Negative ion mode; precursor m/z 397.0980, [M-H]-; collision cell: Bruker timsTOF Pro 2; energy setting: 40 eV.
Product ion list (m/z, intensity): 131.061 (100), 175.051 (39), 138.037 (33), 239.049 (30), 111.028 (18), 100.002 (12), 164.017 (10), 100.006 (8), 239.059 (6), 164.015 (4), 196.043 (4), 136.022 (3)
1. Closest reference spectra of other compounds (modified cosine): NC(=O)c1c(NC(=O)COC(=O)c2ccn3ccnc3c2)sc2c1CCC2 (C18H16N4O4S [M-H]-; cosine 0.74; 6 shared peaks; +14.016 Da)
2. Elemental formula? C19H18N4O4S
3. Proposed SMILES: NC(=O)c1c(NC(=O)COC(=O)Cn2cnc3ccccc32)sc2c1CCC2
